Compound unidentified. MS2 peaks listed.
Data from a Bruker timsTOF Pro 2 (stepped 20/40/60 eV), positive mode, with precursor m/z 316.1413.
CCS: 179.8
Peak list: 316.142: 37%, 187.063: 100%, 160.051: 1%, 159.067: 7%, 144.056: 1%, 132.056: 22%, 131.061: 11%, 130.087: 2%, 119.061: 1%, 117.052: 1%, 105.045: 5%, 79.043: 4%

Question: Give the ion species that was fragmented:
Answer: [M+H]+
Question: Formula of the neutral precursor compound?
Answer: C15H17N5O3
Question: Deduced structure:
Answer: O=C(O)C1CCCN(C(=O)Nc2cnn(-c3ccncc3)c2)C1
Question: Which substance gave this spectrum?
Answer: 1-{[1-(pyridin-4-yl)-1H-pyrazol-4-yl]carbamoyl}piperidine-3-carboxylic acid
